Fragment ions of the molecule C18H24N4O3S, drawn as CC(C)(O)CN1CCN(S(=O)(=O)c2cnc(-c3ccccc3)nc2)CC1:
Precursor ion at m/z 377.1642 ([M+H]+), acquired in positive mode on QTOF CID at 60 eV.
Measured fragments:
mass/charge  abundance    annotation
--------------------------------------
70.065       54           C4H8N+
82.066       82           C5H8N+
83.060       100          C4H7N2+
84.068       21           C4H8N2+
84.081       60           C5H10N+
86.096       64           C5H12N+
96.082       127          C6H10N+
97.076       290          C5H9N2+
98.097       1000         C6H12N+
99.092       265          C5H11N2+
104.050      49
108.082      28           C7H10N+
110.097      26           C7H12N+
112.113      251          C7H14N+
125.108      77           C7H13N2+
137.108      37           C8H13N2+
139.124      126          C8H15N2+
155.061      22           C10H7N2+
157.076      30           C10H9N2+
158.084      22
